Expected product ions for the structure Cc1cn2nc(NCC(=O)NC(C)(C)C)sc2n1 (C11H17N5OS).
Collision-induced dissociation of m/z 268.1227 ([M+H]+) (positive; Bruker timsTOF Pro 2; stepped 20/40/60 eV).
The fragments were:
{"mz_array": [86.0063,113.0173,167.0392,169.0350,212.0607,268.1233], "intensity_array": [35,44,100,5,18,80], "assignment": ["","","C6H7N4S+","","C7H10N5OS+","C11H18N5OS+"]}
Ion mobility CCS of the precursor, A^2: 169.2
